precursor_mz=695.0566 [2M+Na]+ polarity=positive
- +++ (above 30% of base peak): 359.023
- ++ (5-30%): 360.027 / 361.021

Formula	C15H13ClN2O3S
Instrument	Bruker timsTOF Pro 2
Collision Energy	40 eV
Ccs	236.6
